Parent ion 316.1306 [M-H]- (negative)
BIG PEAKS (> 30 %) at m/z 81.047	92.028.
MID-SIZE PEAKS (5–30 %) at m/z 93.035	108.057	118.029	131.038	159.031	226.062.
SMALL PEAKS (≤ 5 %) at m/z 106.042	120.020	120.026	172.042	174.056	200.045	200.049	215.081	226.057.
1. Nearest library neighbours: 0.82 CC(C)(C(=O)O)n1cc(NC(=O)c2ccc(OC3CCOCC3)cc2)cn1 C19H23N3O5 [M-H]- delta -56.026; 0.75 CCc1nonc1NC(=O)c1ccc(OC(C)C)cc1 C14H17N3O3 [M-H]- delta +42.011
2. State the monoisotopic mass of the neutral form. 317.1376
3. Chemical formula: C16H19N3O4
4. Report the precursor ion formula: C16H18N3O4-
5. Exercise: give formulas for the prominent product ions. 226.062 C12H8N3O2-, 131.038 C8H5NO-, 118.029 C7H4NO-, 108.057 C5H6N3-, 93.035 C6H5O-, 92.028 C4H2N3-
6. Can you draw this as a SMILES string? CCOc1ccc(C(=O)Nc2cnn(C(C)(C)C(=O)O)c2)cc1
7. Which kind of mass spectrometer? Bruker timsTOF Pro 2
8. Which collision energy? 60 eV
9. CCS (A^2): 173.9
